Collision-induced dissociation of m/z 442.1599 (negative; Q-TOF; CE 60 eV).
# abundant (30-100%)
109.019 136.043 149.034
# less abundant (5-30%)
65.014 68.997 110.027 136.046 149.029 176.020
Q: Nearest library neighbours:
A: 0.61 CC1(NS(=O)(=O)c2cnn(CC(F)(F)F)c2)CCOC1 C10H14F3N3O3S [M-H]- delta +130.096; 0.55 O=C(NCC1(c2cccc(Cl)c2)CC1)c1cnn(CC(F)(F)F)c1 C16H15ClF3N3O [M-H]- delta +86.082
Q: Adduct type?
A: [M+HCOO]-
Q: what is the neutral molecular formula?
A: C19H22F3N3O3
Q: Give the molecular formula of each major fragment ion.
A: 149.034 C5H4F3N2-; 109.019 C5H2FN2-; 65.014 C3HN2-
Q: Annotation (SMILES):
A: COc1ccc(CNC(=O)c2cnn(CC(F)(F)F)c2)cc1OC1CCCC1
